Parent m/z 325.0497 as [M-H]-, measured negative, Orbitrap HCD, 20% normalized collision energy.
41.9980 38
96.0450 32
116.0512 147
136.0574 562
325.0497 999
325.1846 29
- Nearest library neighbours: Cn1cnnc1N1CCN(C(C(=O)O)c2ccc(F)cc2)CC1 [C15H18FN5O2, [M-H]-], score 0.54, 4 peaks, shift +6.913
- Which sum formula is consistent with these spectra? C11H16F2N2O3S2
- Top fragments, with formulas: 136.0574 C5H8F2NO-; 116.0512 C5H7FNO-; 41.9980 CNO-
- Identify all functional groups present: amide, sulfonamide, thiazole
- Proposed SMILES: Cc1ncsc1CCS(=O)(=O)NC(=O)C(C)C(C)(F)F
